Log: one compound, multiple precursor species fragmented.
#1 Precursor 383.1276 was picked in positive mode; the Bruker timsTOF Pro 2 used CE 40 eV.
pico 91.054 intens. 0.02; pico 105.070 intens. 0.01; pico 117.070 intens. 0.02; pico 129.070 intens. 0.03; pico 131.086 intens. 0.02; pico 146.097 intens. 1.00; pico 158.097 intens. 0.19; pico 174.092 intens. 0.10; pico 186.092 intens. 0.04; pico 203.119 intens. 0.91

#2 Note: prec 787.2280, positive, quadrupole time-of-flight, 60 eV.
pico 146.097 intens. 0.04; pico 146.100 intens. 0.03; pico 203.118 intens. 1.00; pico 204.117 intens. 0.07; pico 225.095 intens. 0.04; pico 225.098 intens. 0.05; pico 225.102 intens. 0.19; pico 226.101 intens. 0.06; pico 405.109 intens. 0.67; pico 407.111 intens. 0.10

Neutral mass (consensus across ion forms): 382.1203 from 383.1276 as [M+H]+; 382.1194 from 787.2280 as [2M+Na]+
Question: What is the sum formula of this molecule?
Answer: C20H19ClN4O2
Question: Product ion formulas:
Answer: from the [M+H]+ precursor, 203.119 C12H15N2O+, 186.092 C12H12NO+, 174.092 C11H12NO+, 158.097 C11H12N+, 146.097 C10H12N+
Question: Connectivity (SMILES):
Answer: NC(=O)C1(c2ccccc2)CCN(Cc2nc(-c3ccc(Cl)cc3)no2)C1
